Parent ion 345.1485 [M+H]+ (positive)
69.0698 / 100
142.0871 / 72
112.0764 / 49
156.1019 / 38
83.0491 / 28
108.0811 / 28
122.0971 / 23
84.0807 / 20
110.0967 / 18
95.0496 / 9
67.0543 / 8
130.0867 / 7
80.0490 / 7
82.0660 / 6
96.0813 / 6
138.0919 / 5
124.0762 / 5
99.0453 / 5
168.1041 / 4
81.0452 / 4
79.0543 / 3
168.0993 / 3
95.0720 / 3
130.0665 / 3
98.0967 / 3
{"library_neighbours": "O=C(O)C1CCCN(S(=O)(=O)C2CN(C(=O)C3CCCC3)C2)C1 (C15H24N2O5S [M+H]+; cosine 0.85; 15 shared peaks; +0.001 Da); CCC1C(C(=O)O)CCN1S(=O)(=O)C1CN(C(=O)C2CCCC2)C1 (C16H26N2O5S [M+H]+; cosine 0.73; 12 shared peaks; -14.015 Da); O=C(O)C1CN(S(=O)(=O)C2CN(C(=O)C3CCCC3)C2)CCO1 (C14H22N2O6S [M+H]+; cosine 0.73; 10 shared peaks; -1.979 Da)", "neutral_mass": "344.1406", "formula": "C15H24N2O5S", "fragments": "122.0971 C8H12N+, 112.0764 C6H10NO+, 110.0967 C7H12N+, 108.0811 C7H10N+, 95.0496 C6H7O+, 84.0807 C5H10N+, 83.0491 C5H7O+, 69.0698 C5H9+", "name": "rac-(3R,4R)-1-[(1-cyclopentanecarbonylazetidin-3-yl)sulfonyl]-4-methylpyrrolidine-3-carboxylic acid", "smiles": "CC1CN(S(=O)(=O)C2CN(C(=O)C3CCCC3)C2)CC1C(=O)O", "instrument": "Bruker timsTOF Pro 2", "collision_energy": "60 eV", "ccs": "180.5"}
